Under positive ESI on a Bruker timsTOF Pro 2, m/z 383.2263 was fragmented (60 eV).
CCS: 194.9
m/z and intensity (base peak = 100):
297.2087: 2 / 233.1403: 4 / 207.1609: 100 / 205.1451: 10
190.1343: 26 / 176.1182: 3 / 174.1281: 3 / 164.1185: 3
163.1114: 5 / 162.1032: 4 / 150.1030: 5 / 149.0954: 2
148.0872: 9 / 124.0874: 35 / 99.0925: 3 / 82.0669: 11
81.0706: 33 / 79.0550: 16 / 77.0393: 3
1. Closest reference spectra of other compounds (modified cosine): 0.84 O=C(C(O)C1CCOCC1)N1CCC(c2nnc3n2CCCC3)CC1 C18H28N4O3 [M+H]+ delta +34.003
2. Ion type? [M+H]+
3. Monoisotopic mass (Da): 382.2180
4. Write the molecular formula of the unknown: C19H28F2N4O2
5. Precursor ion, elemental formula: C19H29F2N4O2+
6. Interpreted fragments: 207.1609 C11H19N4+, 124.0874 C6H10N3+, 81.0706 C6H9+
7. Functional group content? amide, piperidine
8. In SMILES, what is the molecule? C1CCCc2nnc(C3CCN(C(=O)C4CCC(OC(F)F)CC4)CC3)n21
